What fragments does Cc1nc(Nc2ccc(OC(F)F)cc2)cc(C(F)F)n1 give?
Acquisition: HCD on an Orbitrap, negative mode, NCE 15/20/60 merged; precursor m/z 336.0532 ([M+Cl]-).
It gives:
50.0030 / 0.022
95.0045 / 0.023
192.0557 / 0.035 "C12H6N3-"
232.0681 / 0.203 "C12H8F2N3-"
240.0569 / 0.048 "C13H7FN3O-"
249.0710 / 0.147 "C12H9F2N3O-"
280.0694 / 0.077 "C13H9F3N3O-"
300.0765 / 1.000 "C13H10F4N3O-"
